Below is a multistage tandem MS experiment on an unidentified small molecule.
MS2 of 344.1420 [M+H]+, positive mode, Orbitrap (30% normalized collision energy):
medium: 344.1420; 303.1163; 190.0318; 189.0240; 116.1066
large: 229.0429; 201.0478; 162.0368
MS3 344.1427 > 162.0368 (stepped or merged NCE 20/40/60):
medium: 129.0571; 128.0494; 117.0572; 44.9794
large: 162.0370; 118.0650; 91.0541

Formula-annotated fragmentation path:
C18H22N3O2S+ -(C9H14N2O2)-> C9H8NS+
FORMULA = C18H21N3O2S
SMILES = CC1CN(C(=O)Cn2cc(SCC#N)c3ccccc32)CC(C)O1
